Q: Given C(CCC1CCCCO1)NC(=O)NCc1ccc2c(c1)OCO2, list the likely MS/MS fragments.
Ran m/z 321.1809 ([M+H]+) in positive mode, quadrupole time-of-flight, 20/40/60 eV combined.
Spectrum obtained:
77.0391 7
79.0548 2
105.0339 3
127.1122 7
135.0446 100
144.1386 4
170.1181 4
CCS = 177.3
